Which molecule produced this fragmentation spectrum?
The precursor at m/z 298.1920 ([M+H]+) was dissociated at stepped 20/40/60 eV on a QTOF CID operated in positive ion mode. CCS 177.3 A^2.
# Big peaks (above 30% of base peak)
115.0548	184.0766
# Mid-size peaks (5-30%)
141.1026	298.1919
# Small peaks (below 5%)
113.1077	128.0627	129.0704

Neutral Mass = 297.1841
Precursor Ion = C18H24N3O+
Fragments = 184.0766 C12H10NO+, 141.1026 C7H13N2O+
Formula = C18H23N3O
Rdbe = 9
Groups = amide; secondary amine; benzene ring; piperidine
Smiles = CNC1CCCN(C(=O)c2ccc(-c3ccccc3)n2C)C1
